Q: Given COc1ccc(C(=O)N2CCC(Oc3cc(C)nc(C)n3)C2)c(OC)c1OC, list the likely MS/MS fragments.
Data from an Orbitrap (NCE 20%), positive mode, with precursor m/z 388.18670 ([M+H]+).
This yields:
large (>30%): m/z 195.06519 [C10H11O4+], 264.12320 [C14H18NO4+]
medium (5-30%): m/z 125.07080 [C6H9N2O+], 388.18668 [C20H26N3O5+]
